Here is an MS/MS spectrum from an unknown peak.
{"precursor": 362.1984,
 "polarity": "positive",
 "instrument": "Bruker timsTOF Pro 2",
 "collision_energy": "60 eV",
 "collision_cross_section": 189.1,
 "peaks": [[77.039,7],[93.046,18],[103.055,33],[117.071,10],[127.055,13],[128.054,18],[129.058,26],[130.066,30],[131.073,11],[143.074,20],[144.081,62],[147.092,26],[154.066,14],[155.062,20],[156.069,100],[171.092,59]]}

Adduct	[M+H]+
Formula	C21H23N5O
Smiles	CC(NC(=O)c1cc(N2CCCC2)ccn1)c1ccccc1-n1cccn1
